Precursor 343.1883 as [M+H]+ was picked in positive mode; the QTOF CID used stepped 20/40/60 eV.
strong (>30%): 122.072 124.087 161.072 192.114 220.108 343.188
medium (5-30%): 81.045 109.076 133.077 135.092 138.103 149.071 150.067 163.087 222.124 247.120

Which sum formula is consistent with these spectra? C17H22N6O2
Proposed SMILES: Cc1c(C2C(C(=O)N3CCn4cncc4C3)CC(=O)N2C)cnn1C
